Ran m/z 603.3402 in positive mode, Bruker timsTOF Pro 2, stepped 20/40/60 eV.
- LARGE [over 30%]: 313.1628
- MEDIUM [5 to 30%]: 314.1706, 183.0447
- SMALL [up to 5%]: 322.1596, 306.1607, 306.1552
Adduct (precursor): [2M+Na]+. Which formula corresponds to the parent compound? C15H22N4O2. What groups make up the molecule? amide; methoxy; tertiary amine; pyrrolidine; pyrimidine. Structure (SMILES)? COCC1(C(N)=O)CCCN1Cc1cnc(C2CC2)nc1.
